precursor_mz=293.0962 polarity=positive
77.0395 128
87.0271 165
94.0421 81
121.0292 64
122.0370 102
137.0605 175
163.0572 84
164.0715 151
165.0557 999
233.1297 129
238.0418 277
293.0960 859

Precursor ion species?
[M+H]+
Possible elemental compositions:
C14H16N2O3S (+2.6 ppm), C19H13FO2 (-3.5 ppm), C8H18F2N2O5S (-5.2 ppm), C13H19Cl2FN2 (-6.9 ppm), C15H17O4P (+8.5 ppm); 46 CHNOPSFCl formulas within 10 ppm
Proposed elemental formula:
C14H16N2O3S
What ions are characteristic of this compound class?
77.0395 = phenyl
Write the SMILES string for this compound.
C=C(C)CSc1nnc(-c2ccc(OC)c(OC)c2)o1
Instrument:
Bruker timsTOF Pro 2
CE:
stepped 20/40/60 eV
CCS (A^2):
169.3
